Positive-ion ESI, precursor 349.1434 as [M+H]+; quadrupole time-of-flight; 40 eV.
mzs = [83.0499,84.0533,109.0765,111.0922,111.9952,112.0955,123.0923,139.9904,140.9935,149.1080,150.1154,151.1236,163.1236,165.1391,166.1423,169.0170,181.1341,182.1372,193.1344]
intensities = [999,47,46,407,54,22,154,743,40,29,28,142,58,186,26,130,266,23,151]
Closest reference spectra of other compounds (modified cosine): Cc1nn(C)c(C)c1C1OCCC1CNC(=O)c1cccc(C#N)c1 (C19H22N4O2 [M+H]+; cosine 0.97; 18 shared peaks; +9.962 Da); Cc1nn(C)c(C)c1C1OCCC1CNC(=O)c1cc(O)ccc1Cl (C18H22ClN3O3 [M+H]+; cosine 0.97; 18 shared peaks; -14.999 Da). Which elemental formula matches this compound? C17H21ClN4O2. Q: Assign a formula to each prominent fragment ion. 139.9904 C6H3ClNO+; 111.0922 C6H11N2+; 83.0499 C5H7O+. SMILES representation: Cc1nn(C)c(C)c1C1OCCC1CNC(=O)c1ccncc1Cl.
